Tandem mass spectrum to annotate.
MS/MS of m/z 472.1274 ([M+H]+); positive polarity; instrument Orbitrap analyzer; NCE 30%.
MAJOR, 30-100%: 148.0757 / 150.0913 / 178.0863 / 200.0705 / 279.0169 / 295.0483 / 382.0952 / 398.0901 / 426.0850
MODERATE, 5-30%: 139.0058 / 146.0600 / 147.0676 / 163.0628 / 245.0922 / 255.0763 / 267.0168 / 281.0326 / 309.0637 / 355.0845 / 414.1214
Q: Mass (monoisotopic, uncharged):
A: 471.1197
Q: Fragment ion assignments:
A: 426.0850 C21H17ClN3O5+; 398.0901 C20H17ClN3O4+; 382.0952 C20H17ClN3O3+; 295.0483 C13H12ClN2O4+; 279.0169 C12H8ClN2O4+; 178.0863 C10H12NO2+; 150.0913 C9H12NO+; 148.0757 C9H10NO+
Q: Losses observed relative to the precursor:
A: C2H6O (ethanol) to 426.0850
Q: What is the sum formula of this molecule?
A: C23H22ClN3O6
Q: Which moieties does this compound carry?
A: ester, amide, methoxy, benzene ring, aryl chloride
Q: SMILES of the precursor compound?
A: CCOC(=O)c1nn(-c2ccccc2Cl)c(=O)cc1OCC(=O)Nc1cc(C)ccc1OC
